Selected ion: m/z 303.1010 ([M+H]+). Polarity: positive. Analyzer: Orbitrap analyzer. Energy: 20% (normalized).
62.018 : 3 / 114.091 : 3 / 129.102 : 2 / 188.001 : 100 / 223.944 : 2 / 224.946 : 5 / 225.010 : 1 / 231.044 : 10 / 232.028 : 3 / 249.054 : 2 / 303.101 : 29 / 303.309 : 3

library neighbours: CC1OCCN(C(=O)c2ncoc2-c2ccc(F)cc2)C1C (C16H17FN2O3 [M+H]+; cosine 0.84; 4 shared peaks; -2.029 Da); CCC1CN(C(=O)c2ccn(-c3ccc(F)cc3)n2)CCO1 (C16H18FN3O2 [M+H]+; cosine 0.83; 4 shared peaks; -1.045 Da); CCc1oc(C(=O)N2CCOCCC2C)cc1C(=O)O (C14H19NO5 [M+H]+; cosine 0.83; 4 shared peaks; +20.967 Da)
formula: C12H18N2O5S
fragments: 231.044 C8H11N2O4S+, 188.001 C6H6NO4S+
smiles: CCC1COCCN1C(=O)c1coc(S(=O)(=O)NC)c1
